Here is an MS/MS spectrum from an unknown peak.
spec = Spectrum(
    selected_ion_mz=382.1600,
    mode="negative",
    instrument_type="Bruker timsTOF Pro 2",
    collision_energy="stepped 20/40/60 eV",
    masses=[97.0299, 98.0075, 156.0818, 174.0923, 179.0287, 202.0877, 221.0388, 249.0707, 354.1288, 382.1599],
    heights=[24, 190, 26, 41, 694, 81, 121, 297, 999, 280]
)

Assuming [M-H]-, what neutral mass results? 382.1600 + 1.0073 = 383.1673 Da.
With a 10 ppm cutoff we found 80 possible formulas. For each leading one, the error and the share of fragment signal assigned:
C12H27FN7O2PS +1.1 ppm, 99%
C21H25N3O2S +1.4 ppm, 100%
C18H26FN3O3S -1.6 ppm, 100%
Equal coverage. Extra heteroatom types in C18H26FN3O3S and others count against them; C21H25N3O2S stands (+1.4 ppm, RDBE 11).
Fragments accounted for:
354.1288 C19H20N3O2S-, loss of ethylene (C2H4)
221.0388 C10H9N2O2S-, loss of C11H15N
202.0877 C12H12NO2-, loss of C9H12N2S
179.0287 C8H7N2OS-, loss of C13H17NO
174.0923 C11H12NO-, loss of C10H12N2OS
98.0075 C4H4NS-, loss of C17H20N2O2
The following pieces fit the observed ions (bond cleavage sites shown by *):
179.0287 *C(=O)NC1(c2nc(*)cs2)CCC1
98.0075 *c1nc(C)cs1
Everything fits Cc1csc(C2(NC(=O)C3CC(=O)N(c4cccc(C)c4C)C3)CCC2)n1, a C21H25N3O2S molecule.
